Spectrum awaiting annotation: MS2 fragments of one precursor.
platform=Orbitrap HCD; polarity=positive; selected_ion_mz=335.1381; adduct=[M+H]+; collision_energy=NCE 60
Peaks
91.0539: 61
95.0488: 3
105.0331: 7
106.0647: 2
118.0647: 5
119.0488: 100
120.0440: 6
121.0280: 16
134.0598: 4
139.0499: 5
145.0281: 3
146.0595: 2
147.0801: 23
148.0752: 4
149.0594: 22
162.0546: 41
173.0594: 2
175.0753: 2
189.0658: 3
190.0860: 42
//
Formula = C20H18N2O3
Smiles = CCOc1ccc(-c2cc(=O)n(CC(=O)c3ccccc3)cn2)cc1
